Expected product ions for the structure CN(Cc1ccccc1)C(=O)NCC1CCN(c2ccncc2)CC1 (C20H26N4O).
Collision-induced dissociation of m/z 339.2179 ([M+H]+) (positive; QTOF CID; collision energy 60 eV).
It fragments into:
BIG PEAKS (30-100%): 218.129. MID-SIZE PEAKS (5-30%): 80.050, 91.055, 107.061, 108.069, 120.069, 133.077, 161.108.
